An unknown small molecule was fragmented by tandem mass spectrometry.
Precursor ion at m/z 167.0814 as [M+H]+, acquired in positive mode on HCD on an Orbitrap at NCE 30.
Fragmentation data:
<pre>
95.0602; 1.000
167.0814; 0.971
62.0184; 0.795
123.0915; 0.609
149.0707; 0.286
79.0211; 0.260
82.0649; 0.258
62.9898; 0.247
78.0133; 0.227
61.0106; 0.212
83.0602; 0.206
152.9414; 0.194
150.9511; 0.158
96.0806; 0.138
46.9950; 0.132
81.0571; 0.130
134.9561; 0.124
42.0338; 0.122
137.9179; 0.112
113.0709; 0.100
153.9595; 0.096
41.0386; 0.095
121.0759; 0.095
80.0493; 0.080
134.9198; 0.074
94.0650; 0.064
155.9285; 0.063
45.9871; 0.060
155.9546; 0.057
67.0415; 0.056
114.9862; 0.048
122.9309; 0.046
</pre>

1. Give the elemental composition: C8H10N2O2
2. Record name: 5-cyclopropyl-1-methyl-1H-pyrazole-4-carboxylic acid
3. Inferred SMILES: Cn1ncc(C(=O)O)c1C1CC1
